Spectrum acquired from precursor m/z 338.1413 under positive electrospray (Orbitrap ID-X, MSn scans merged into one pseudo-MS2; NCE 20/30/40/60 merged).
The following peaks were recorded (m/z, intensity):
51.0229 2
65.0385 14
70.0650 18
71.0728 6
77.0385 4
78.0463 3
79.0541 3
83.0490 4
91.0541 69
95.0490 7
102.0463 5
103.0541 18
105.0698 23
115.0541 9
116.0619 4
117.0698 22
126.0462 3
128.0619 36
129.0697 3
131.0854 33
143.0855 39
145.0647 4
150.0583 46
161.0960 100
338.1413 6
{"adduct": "[M+H]+", "formula": "C17H23NO4S", "fragments": "161.0960 C11H13O+; 150.0583 C5H12NO2S+; 143.0855 C11H11+; 131.0854 C10H11+; 128.0619 C10H8+; 117.0698 C9H9+; 105.0698 C8H9+; 91.0541 C7H7+", "rdbe": "7", "smiles": "CS(=O)(=O)C1CCN(C(=O)C2(c3ccccc3)CCOCC2)C1"}
